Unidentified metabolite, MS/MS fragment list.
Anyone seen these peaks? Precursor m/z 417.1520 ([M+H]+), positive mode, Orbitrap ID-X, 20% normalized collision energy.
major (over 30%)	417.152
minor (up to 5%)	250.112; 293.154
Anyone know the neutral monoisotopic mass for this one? 416.1453. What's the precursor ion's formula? C19H25N6OS2+. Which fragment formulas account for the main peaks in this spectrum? 293.154 C13H21N6S+, 250.112 C11H16N5S+. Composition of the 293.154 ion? C13H21N6S+. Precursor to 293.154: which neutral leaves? C6H4OS. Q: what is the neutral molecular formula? C19H24N6OS2. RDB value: 11. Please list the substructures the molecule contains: amide, thioether, piperidine, thiophene, pyrazole, pyrimidine. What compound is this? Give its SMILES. CSc1nc(N2CCCCC2)c2cnn(CCNC(=O)Cc3cccs3)c2n1.
